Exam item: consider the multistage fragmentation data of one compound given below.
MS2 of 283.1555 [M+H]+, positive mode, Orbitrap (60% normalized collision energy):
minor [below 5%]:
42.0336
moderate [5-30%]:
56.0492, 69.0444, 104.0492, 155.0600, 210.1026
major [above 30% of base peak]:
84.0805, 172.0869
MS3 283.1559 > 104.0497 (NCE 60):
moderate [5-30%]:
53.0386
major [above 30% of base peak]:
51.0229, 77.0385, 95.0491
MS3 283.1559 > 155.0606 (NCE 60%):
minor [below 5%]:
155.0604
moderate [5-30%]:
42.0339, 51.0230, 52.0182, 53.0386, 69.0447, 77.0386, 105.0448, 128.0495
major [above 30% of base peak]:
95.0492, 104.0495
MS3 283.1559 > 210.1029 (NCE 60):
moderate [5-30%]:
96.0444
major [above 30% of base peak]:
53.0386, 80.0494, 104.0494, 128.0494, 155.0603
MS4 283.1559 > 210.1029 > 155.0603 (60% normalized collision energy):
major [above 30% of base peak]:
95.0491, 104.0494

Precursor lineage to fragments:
C16H19N4O+ -(C6H12N2O)-> C10H7N2+
C16H19N4O+ -(C3H7NO)-> C13H12N3+ -(C3H5N)-> C10H7N2+
Question: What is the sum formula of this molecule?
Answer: C16H18N4O
Question: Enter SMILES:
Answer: O=C1NCCCCC1Nc1ccnc(-c2ccccc2)n1
